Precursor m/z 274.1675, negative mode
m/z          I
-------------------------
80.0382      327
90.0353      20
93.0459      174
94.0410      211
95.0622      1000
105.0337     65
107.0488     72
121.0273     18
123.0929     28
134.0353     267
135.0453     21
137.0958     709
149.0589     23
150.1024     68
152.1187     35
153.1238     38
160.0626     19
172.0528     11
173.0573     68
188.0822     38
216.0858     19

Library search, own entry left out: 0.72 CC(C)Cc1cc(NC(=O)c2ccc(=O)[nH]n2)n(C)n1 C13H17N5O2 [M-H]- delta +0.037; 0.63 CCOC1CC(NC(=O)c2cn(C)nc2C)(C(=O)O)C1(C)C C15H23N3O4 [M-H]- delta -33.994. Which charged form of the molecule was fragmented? [M-H]-. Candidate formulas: C14H21N5O (+0.6 ppm), C9H21F4N5 (+5.3 ppm), C12H26N3O2P (-5.4 ppm), C13H25NO5 (+5.5 ppm); 7 CHNOPSFCl formulas within 10 ppm. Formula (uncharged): C14H21N5O. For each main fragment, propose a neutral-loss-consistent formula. 134.0353 C6H4N3O-; 95.0622 C5H7N2-; 94.0410 C4H4N3-; 93.0459 C5H5N2-; 80.0382 C4H4N2-. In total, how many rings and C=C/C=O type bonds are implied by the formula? 7. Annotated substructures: amide, pyrazole. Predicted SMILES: Cc1c(C(=O)Nc2cc(CC(C)C)nn2C)cnn1C. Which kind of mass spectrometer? Bruker timsTOF Pro 2. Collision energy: 60 eV. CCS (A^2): 176.6.
